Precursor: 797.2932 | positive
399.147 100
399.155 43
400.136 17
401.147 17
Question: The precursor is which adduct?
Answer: [2M+H]+
Question: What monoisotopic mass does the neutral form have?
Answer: 398.1413
Question: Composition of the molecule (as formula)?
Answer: C20H22N4O3S
Question: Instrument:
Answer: Bruker timsTOF Pro 2
Question: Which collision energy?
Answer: 40 eV
Question: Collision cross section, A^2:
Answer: 286.4
